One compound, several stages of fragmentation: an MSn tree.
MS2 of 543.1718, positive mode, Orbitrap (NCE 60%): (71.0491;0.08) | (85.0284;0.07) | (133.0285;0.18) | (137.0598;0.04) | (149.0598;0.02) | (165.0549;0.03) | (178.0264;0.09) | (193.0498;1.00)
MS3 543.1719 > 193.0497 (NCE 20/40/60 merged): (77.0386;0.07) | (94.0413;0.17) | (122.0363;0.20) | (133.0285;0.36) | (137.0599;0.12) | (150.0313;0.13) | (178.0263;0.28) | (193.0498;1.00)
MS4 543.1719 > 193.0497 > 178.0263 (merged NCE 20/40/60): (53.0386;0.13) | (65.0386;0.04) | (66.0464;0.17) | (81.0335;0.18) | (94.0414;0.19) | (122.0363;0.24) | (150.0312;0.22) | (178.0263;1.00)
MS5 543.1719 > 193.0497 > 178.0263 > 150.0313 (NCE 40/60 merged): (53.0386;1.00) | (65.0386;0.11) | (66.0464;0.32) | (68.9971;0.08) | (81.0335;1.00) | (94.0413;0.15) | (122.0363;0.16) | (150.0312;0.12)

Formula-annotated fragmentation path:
C24H31O14+ -(C14H22O10)-> C10H9O4+ -(CH3)-> C9H6O4+ -(CO)-> C8H6O3+
1. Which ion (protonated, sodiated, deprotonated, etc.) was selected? [M+H]+
2. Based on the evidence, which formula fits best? C24H30O14
3. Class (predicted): Coumarins and derivatives / Coumarin glycosides
4. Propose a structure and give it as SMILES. COc1cc2ccc(=O)oc2cc1OC1OC(COC2OC(C)C(O)C(O)C2O)C(O)C(OC(C)=O)C1O
